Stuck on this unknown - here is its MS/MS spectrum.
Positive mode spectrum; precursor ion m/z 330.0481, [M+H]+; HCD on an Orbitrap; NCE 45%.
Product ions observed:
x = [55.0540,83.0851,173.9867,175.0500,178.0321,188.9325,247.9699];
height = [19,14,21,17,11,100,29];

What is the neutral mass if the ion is [M+H]+? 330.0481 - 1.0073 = 329.0408 Da.
48 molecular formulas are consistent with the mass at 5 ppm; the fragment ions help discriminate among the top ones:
C15H17Cl2NOS +0.1 ppm, 92%
C14H17ClNO2PS +0.6 ppm, 92%
C9H14F2N3O4PS -0.7 ppm, 92%
Result: C15H17Cl2NOS (+0.1 ppm, RDBE 7). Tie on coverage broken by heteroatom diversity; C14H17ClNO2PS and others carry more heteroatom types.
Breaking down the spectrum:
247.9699 C9H8Cl2NOS+, loss of C6H10
188.9325 C7H3Cl2S+, loss of C8H15NO
178.0321 C9H8NOS+, loss of C6H10Cl2
173.9867 C7H6Cl2N+, loss of C8H12OS
83.0851 C6H11+, loss of C9H7Cl2NOS
55.0540 C4H7+, loss of C11H11Cl2NOS
Identity: 3-cyclohexyl-2-(2,3-dichlorophenyl)-1,3-thiazolidin-4-one, C15H17Cl2NOS, structure O=C1CSC(c2cccc(Cl)c2Cl)N1C1CCCCC1.
